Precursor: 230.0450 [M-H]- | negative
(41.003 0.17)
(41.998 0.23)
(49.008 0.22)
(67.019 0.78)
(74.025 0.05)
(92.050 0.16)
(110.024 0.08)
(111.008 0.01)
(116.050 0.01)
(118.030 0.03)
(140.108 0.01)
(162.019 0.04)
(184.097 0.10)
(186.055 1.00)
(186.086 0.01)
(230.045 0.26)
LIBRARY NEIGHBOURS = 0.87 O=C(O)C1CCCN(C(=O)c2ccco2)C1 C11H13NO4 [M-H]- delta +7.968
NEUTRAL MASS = 231.0532
FORMULA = C12H9NO4
DIAGNOSTIC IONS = 41.998 = cyanate
GROUPS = carboxylic acid; amide; benzene ring; furan
SMILES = O=C(O)c1cccc(NC(=O)c2ccco2)c1
NAME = 3-(furan-2-amido)benzoic acid
INSTRUMENT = Orbitrap ID-X, MSn scans merged into one pseudo-MS2
COLLISION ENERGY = merged NCE 20/30/40/60
